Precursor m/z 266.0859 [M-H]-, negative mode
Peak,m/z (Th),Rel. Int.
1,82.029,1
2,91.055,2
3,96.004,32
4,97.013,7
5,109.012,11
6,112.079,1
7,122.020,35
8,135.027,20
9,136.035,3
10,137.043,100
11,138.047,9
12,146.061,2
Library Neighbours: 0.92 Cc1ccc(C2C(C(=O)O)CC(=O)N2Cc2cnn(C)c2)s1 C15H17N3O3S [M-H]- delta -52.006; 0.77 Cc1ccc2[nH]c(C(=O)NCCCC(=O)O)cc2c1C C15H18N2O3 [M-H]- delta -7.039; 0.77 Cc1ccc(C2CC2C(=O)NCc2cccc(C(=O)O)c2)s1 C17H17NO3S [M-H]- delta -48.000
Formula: C13H17NO3S
Smiles: Cc1ccc(C2C(C(=O)O)CC(=O)N2C(C)C)s1
Instrument: Bruker timsTOF Pro 2
Collision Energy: 40 eV
Ccs: 166.4
